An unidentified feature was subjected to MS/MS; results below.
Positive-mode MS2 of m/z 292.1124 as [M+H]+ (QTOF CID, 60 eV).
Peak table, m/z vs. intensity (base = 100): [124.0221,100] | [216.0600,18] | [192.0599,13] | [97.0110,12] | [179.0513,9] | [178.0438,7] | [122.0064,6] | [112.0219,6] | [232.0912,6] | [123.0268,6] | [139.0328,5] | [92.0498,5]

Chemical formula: C14H17N3O2S. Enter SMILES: COC(=O)C1CCc2nnc(-c3ccc(C)s3)n2CC1.
